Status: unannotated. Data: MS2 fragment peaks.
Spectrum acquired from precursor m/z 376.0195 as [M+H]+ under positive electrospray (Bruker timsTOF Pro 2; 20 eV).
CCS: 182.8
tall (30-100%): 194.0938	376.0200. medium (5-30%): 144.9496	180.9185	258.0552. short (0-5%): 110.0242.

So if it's [M+H]+, the molecule itself is 376.0195 - 1.0073 = 375.0122 Da.
Mass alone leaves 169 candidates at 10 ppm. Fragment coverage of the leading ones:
C9H15FN3O6PS2 -0.4 ppm, 100%
C10H15ClFN3O5S2 -0.9 ppm, 100%
C11H14Cl2F2N3O3P +1.2 ppm, 100%
C13H14ClN3O4S2 +2.1 ppm, 100%
C11H19ClNO5PS2 -2.3 ppm, 100%
Parsimony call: C13H14ClN3O4S2 (+2.1 ppm, RDBE 8) beats C9H15FN3O6PS2, which covers the fragments equally but needs more heteroatom kinds.
What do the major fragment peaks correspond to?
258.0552 C9H12N3O4S+, loss of C4H3ClS
194.0938 C9H12N3O2+, loss of C4H3ClO2S2
180.9185 C4H2ClO2S2+, loss of C9H13N3O2
The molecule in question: 1-[(5-chlorothiophen-2-yl)sulfonyl]-4-(3-methyl-1,2-oxazole-5-carbonyl)piperazine (C13H14ClN3O4S2), SMILES C1CN(C(=O)c2cc(C)no2)CCN1S(=O)(=O)c1ccc(Cl)s1.
